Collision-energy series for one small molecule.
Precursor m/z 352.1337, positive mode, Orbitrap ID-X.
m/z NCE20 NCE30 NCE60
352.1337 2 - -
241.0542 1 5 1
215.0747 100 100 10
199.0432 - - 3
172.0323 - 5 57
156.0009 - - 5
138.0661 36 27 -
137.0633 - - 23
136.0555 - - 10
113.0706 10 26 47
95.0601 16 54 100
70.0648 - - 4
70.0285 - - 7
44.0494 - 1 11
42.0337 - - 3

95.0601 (C5H7N2+) becomes the base peak at high energy, while 215.0747 (C10H13ClFN2+) holds that role at low energy.
Name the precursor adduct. [M+H]+. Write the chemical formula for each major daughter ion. 215.0747 C10H13ClFN2+; 172.0323 C8H8ClFN+; 138.0661 C6H8N3O+; 137.0633 C8H8FN+; 113.0706 C5H9N2O+; 95.0601 C5H7N2+; 44.0494 C2H6N+. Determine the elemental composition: C16H19ClFN5O. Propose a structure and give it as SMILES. Cc1cc(CNC(=O)N2CCN(c3ccc(F)cc3Cl)CC2)n[nH]1.
